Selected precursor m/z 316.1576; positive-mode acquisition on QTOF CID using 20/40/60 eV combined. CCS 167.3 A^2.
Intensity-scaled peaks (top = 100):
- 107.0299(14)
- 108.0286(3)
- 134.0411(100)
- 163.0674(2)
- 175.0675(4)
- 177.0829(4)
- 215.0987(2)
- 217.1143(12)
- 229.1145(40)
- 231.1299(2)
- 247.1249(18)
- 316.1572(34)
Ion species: [M+H]+
Molecular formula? C16H18FN5O
Best-matching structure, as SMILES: N#Cc1cc(F)ccc1CN1CCCC(O)(Cn2ccnn2)C1
